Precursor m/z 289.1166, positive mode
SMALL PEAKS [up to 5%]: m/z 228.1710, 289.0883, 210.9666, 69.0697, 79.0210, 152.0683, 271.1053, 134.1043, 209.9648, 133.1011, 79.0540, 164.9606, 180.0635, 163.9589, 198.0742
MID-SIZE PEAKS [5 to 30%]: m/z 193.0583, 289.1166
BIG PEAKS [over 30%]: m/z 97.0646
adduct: [M+H]+
neutral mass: 288.1086
formula: C13H15F3N2O2
rdbe: 6
smiles: CC1(C)CC1C(=O)Nc1cccn(CC(F)(F)F)c1=O
instrument: Orbitrap ID-X
collision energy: NCE 15
